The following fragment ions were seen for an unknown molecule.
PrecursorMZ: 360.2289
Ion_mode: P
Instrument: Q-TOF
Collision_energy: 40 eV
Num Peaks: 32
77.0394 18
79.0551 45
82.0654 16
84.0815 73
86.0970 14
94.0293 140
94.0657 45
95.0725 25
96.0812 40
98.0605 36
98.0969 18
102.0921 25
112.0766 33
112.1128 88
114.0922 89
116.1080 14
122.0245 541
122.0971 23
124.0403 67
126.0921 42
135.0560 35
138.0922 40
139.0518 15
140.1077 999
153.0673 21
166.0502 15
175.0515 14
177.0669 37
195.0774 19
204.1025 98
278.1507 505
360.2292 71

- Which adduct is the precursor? [M+H]+
- What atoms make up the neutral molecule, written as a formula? C20H29N3O3
- Which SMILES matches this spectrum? O=C(NCC1CN(C2CC2)CCO1)c1ccnc(OC2CCCCC2)c1
